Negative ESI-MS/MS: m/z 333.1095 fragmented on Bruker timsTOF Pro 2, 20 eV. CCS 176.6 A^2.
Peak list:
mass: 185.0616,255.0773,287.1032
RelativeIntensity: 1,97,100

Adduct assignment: [M+HCOO]-
Which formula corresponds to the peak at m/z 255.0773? C14H11N2O3-
Neutral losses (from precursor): CH2O2 (formic acid from the adduct) to 287.1032
Chemical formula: C15H16N2O4
Ring/double-bond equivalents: 9
Functional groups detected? amide, methoxy, benzene ring, furan
Proposed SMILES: COCC(NC(=O)c1cccc(-c2ccoc2)c1)C(N)=O
Any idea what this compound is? 2-{[3-(furan-3-yl)phenyl]formamido}-3-methoxypropanamide
